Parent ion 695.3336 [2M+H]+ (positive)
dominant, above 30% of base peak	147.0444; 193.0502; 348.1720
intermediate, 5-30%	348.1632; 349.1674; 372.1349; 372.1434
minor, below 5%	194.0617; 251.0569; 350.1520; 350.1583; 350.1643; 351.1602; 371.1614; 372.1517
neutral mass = 347.1634
formula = C21H21N3O2
smiles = N#Cc1ccccc1N1CCCN(C(=O)c2ccc3c(c2)CCO3)CC1
instrument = Bruker timsTOF Pro 2
collision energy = 40 eV
ccs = 252.5
